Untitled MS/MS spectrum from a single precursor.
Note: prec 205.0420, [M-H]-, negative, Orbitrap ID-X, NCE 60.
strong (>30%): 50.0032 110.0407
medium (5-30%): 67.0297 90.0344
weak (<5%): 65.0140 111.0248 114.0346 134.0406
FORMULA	C10H7FN2O2
SMILES	O=C(O)c1cc(F)ccc1-n1ccnc1
NAME	5-fluoro-2-(1H-imidazol-1-yl)benzoic acid
